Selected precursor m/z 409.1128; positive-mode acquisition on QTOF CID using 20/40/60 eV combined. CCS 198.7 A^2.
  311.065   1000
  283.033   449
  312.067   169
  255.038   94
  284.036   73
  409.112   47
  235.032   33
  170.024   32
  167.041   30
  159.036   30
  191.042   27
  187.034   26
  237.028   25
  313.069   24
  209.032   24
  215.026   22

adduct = [M+H]+
formula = C18H15F3N4O4
fragments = 311.065 C14H10F3N2O3+, 283.033 C12H6F3N2O3+, 255.038 C11H6F3N2O2+, 235.032 C11H5F2N2O2+
rdbe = 12
smiles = CCOC(=O)c1cnn(-c2ccc(C(=O)NCc3ccon3)cc2)c1C(F)(F)F
name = ethyl 1-(4-{[(1,2-oxazol-3-yl)methyl]carbamoyl}phenyl)-5-(trifluoromethyl)-1H-pyrazole-4-carboxylate
